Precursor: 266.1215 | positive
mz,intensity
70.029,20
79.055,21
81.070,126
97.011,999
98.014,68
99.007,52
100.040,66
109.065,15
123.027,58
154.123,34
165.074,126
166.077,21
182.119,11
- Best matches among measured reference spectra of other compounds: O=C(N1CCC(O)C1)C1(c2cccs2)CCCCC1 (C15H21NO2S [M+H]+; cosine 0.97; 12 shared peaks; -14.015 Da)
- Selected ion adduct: [M+H]+
- What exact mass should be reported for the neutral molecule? 265.1136
- Which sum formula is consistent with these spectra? C14H19NO2S
- Identify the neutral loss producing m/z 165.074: C4H7NO2
- Please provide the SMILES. O=C(N1CC(O)C1)C1(c2cccs2)CCCCC1
- Instrument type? Bruker timsTOF Pro 2
- Collision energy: 40 eV
- Collision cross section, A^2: 158.1
